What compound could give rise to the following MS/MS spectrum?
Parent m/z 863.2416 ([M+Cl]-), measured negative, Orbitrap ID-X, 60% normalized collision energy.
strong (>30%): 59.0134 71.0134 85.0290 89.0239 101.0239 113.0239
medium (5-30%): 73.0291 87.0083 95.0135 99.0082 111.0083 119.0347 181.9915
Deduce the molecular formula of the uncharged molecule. C30H52O26. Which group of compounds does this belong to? Carbohydrates and carbohydrate conjugates. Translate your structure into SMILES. OCC1OC(OC2(COC3(COC4(COC5(CO)OC(CO)C(O)C5O)OC(CO)C(O)C4O)OC(CO)C(O)C3O)OC(CO)C(O)C2O)C(O)C(O)C1O. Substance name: 1F-Fructofuranosylnystose.
